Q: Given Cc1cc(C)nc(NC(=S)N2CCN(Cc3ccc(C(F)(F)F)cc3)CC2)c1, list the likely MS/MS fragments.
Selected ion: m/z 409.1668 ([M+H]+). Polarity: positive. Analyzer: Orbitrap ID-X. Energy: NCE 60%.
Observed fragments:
(245.1269, 2) [C12H16F3N2+]|(165.0484, 100) [C8H9N2S+]|(159.0420, 7) [C8H6F3+]|(106.0653, 8) [C7H8N+]|(85.0761, 3) [C4H9N2+]|(79.0543, 3) [C6H7+]
